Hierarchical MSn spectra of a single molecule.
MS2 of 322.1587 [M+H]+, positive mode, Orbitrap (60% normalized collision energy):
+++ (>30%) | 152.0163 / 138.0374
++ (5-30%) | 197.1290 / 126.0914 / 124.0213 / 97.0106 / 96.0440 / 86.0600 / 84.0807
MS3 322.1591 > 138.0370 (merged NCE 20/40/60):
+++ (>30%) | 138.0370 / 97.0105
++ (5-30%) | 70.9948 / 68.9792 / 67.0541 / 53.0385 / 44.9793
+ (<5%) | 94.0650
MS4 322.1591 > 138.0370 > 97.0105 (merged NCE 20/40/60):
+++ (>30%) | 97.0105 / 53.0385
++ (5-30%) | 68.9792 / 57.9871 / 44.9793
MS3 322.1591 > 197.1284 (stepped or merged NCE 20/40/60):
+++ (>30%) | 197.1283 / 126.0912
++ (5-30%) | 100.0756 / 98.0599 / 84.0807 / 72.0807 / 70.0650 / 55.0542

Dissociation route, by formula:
C16H24N3O2S+ -(C9H16N2O2)-> C7H8NS+ -(C2H3N)-> C5H5S+
C16H24N3O2S+ -(C6H7NS)-> C10H17N2O2+
- Suggest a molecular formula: C16H23N3O2S
- SMILES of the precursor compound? C1Cc2nc(CN3CCOC(C(=O)N4CCCC4)C3)sc2C1
